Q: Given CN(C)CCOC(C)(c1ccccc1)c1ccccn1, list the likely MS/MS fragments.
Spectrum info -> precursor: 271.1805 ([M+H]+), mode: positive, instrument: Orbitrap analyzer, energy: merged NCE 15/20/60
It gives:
S [>30%] at m/z 182.0967 [C13H12N+]	167.0730 [C12H9N+].
M [5-30%] at m/z 271.1812 [C17H23N2O+]	90.0912 [C4H12NO+].
W [<5%] at m/z 72.0806 [C4H10N+].
